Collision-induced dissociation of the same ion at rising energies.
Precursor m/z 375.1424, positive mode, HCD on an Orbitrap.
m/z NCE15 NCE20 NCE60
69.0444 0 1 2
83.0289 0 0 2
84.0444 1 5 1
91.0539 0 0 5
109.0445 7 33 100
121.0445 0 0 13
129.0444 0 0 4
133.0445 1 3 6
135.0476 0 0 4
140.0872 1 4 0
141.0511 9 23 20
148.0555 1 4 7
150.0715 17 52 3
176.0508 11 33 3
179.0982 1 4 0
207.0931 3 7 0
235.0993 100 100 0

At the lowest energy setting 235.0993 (C11H12FN4O+) is the base peak; at the highest, 109.0445 (C7H6F+) is.
State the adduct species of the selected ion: [M+H]+
Which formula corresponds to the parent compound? C19H17F3N4O
Putative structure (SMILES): c1(F)cc(C(C)N(C)C(=O)c2cn(Cc3cccc(F)c3)nn2)ccc1F
